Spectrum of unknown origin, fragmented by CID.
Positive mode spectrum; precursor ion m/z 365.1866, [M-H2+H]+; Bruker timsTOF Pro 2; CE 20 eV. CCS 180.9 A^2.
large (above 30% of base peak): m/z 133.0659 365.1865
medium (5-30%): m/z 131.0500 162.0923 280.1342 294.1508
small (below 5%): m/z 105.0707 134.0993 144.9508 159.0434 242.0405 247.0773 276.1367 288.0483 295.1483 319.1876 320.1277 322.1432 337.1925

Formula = C22H26N2O3
Smiles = CCN(Cc1ccc(C(=O)N(C)C)cc1)C(=O)C1OCCc2ccccc21
